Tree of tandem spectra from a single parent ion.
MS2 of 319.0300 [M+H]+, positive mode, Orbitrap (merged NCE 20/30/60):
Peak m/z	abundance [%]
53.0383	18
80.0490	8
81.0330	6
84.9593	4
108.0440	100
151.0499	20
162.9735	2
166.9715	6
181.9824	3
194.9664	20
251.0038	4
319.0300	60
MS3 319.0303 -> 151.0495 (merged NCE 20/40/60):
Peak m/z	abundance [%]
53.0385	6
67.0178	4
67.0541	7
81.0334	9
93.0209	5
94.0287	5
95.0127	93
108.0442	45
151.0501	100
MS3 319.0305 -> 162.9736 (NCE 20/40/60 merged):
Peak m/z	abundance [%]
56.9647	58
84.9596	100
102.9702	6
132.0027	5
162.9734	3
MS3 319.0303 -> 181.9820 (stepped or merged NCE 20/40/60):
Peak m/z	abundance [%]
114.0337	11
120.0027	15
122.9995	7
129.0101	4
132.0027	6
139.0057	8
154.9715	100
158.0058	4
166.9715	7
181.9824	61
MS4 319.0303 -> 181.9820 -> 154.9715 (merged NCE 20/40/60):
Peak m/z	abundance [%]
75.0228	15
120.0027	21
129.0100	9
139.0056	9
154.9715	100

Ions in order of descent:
C15H12ClN2O2S+ -(C8H5ClS)-> C7H7N2O2+
C15H12ClN2O2S+ -(C7H7NO2)-> C8H5ClNS+ -(CHN)-> C7H4ClS+
Best-fit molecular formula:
C15H11ClN2O2S
So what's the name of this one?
3-chloro-N'-[1-(2-furyl)ethylidene]-1-benzothiophene-2-carbohydrazide
Predicted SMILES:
CC(=NNC(=O)c1sc2ccccc2c1Cl)c1ccco1
